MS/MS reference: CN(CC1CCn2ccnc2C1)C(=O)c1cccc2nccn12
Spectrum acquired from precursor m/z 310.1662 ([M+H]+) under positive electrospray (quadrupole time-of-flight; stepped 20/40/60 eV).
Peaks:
| m/z | rel. int. |
|---|---|
| 81.044 | 3 |
| 86.097 | 2 |
| 102.091 | 3 |
| 107.050 | 13 |
| 107.061 | 3 |
| 116.108 | 2 |
| 117.045 | 21 |
| 119.061 | 13 |
| 121.077 | 15 |
| 128.108 | 8 |
| 133.077 | 4 |
| 135.092 | 14 |
| 145.041 | 19 |
| 192.113 | 20 |
| 228.112 | 5 |
| 310.166 | 100 |
CCS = 164.8
